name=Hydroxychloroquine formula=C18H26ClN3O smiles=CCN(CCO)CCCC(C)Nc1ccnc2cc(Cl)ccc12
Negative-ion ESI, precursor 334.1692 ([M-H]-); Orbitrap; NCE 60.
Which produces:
177.022:100[C9H6ClN2-] 203.038:6[C11H8ClN2-] 176.027:4[C10H7ClN-] 68.050:3[C4H6N-]
